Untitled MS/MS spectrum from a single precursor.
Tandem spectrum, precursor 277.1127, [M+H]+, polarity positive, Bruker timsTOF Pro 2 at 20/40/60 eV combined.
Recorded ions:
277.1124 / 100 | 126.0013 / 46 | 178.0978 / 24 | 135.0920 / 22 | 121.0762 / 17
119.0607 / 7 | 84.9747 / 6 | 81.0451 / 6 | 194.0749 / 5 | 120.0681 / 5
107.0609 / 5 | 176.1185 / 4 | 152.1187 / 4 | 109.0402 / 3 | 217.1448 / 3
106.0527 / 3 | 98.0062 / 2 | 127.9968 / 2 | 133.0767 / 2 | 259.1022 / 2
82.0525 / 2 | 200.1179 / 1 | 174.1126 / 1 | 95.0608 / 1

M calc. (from [M+H]+): 277.1127 - 1.0073 = 276.1054 Da
26 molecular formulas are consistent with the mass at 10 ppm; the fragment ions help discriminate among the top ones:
C10H17FN4O2S -0.7 ppm, 97%
C11H21N2O2PS -2.6 ppm, 73%
C13H16N4OS +3.4 ppm, 97%
Candidate C13H16N4OS preferred (+3.4 ppm, RDBE 8); candidates such as C10H17FN4O2S achieve the same coverage only with more heteroatom kinds.
Formulas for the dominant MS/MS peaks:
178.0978 C9H12N3O+, loss of C4H5NS
135.0920 C8H11N2+, loss of C5H6N2OS
126.0013 C5H4NOS+, loss of C8H13N3
121.0762 C7H9N2+, loss of C6H8N2OS
119.0607 C7H7N2+, loss of C6H10N2OS
Fragment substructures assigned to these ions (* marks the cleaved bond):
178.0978 *C(=O)NCC1CCn2ccnc2C1
135.0920 *CC1CCn2ccnc2C1
126.0013 *C(=O)c1csnc1C
121.0762 *C1CCn2ccnc2C1
Our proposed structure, Cc1nscc1C(=O)NCC1CCn2ccnc2C1, matches the formula C13H16N4OS.
